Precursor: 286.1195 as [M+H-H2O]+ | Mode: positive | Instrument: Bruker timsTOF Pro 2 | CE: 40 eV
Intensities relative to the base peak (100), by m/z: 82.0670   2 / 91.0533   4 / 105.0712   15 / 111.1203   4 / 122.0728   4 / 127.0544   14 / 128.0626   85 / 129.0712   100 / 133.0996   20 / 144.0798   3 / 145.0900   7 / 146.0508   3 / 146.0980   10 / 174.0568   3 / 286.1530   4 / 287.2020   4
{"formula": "C15H17N3O4", "smiles": "Cc1nn(CC(=O)N2CC(O)CC2c2ccccc2)c(=O)o1"}
